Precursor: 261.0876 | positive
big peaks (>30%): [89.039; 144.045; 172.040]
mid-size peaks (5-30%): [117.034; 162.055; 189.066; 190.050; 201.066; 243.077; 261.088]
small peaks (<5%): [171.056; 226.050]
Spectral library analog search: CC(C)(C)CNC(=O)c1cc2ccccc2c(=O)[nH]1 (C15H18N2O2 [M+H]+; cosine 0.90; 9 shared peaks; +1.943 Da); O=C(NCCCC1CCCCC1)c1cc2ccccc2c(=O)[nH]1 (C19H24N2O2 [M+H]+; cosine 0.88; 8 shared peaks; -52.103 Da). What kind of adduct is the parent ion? [M+H]+. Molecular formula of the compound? C13H12N2O4. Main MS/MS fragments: 243.077 C13H11N2O3+; 226.050 C13H8NO3+; 201.066 C11H9N2O2+; 189.066 C10H9N2O2+; 172.040 C10H6NO2+; 171.056 C10H7N2O+; 144.045 C9H6NO+. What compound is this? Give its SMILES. C(=O)(NCCC(=O)O)c1cc2ccccc2c(=O)[nH]1. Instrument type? Bruker timsTOF Pro 2. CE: stepped 20/40/60 eV. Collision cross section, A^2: 158.1.
